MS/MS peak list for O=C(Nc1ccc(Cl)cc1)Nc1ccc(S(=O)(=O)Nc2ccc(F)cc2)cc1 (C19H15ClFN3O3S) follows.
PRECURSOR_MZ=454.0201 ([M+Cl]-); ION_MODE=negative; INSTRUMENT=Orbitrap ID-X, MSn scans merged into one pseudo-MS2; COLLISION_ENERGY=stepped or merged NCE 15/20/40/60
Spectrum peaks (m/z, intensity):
265.0447 [999], 172.9949 [908], 91.0428 [578], 107.0376 [535], 155.0044 [481], 418.0427 [398], 110.0412 [276], 291.0240 [145], 201.0830 [110], 199.0675 [65], 79.9569 [57]
